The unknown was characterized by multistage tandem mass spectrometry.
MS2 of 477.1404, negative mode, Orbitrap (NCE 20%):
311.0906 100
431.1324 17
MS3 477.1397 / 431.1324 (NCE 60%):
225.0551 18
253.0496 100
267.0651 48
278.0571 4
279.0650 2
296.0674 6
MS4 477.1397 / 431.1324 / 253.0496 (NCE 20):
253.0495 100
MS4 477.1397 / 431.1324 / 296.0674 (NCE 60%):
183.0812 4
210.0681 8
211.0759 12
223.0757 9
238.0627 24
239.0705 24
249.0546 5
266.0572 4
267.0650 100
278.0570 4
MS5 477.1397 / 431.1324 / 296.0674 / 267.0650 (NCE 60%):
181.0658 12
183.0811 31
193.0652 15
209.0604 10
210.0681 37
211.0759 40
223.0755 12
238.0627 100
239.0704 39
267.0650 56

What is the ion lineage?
C23H25O11-, minus CH2O2 gives C22H23O9-, minus C7H14O5 gives C15H9O4-
C23H25O11-, minus CH2O2 gives C22H23O9-, minus C5H11O4 gives C17H12O5-, minus CHO gives C16H11O4-
Adduct: [M+HCOO]-
Formula: C22H24O9
Smiles: O1C(CO)C(O)C(O)C(O)C1C1c2cc(C)cc(O)c2C(=O)c2c1ccc(O)c2OC
Name: Homonataloin B
Main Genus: Aloe
